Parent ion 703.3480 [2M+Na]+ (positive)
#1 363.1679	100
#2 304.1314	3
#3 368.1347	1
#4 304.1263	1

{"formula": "C20H24N2O3", "precursor_ion": "C40H48N4NaO6+", "smiles": "CCOc1ccccc1C(CC(=O)N(C)c1ccccc1)NC(C)=O", "instrument": "Bruker timsTOF Pro 2", "collision_energy": "60 eV", "ccs": "270.7"}
